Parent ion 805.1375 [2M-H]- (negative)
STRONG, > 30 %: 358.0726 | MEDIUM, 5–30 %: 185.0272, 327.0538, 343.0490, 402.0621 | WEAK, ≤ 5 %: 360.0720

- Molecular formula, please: C17H16F3NO5S
- Which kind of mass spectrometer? Bruker timsTOF Pro 2
- Collision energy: 40 eV
- Collision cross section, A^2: 254.2
